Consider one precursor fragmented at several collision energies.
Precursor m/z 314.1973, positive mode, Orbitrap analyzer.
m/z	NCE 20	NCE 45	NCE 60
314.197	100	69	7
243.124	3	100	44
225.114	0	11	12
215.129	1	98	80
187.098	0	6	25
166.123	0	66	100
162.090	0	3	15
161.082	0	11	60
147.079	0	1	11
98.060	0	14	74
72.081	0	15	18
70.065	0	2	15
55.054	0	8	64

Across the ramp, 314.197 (C17H24N5O+) is the base peak at the low end and 166.123 (C10H16NO+) at the high end.
Which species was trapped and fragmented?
[M+H]+
What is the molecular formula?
C17H23N5O
Can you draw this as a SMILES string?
Cn1ncc2c(N3CCC(C(=O)N4CCCC4)CC3)ccnc21
